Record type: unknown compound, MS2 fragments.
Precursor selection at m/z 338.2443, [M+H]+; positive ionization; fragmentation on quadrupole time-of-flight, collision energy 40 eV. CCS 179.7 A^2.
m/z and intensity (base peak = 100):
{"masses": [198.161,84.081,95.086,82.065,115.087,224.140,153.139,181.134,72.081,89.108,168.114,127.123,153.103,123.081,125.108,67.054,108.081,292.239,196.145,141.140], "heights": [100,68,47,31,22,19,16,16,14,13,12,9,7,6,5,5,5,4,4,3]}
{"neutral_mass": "337.2365", "precursor_ion": "C18H32N3O3+", "fragments": "198.161 C10H20N3O+, 115.087 C5H11N2O+, 95.086 C7H11+, 84.081 C5H10N+, 82.065 C5H8N+", "diagnostic_ions": "84.081 = tetrahydropyridinium (piperidine type)", "formula": "C18H31N3O3", "rdbe": "5", "groups": "amide; lactam; alcohol; tertiary amine; piperidine; piperazine", "smiles": "CN1CCN(C2CCN(C(=O)C(O)C3CCCCC3)CC2)C(=O)C1"}
